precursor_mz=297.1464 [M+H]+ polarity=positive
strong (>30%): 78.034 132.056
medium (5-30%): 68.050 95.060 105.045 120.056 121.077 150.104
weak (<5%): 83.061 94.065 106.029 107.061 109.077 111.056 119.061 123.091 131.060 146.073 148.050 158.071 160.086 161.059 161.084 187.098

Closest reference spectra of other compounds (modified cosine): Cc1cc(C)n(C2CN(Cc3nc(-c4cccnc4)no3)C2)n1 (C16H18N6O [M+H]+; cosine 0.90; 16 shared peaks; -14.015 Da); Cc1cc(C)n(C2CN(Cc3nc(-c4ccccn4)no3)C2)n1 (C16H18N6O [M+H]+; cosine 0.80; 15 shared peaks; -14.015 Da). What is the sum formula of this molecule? C15H16N6O. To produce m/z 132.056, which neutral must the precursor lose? C8H11N3O. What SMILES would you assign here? Cc1cnn(C2CN(Cc3nc(-c4cccnc4)no3)C2)c1. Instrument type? Bruker timsTOF Pro 2. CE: 40 eV. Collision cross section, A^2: 166.3.
